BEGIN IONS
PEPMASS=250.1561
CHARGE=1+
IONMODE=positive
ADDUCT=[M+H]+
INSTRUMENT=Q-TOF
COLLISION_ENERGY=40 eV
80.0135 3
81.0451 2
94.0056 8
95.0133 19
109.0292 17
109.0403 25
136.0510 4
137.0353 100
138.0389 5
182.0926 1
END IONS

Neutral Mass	249.1477
Precursor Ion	C13H20N3O2+
Fragments	137.0353 C6H5N2O2+; 136.0510 C6H6N3O+; 109.0403 C5H5N2O+
Formula	C13H19N3O2
Rdbe	6
Groups	amide
Smiles	CCN(C(=O)c1ccc(=O)n(C)n1)C1CCCC1
